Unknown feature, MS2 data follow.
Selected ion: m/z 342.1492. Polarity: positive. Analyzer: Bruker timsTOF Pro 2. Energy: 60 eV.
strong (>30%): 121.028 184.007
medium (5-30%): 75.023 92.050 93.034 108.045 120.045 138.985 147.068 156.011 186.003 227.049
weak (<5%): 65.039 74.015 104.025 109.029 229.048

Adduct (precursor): [M+H]+
Elemental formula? C15H23N3O4S
Structure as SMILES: CC1(C)COCCN1CCNC(=O)c1ccc(S(N)(=O)=O)cc1
